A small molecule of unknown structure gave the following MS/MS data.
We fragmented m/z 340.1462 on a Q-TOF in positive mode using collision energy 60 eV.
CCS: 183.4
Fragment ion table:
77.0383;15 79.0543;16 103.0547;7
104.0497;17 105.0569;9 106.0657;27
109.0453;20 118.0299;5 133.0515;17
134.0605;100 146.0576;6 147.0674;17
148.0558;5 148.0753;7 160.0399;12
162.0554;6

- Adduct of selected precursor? [M+H]+
- Give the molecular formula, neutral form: C19H18FN3O2
- Candidate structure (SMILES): Cc1ccc2oc(C(=O)N3CCNCC3c3cccc(F)c3)cc2n1
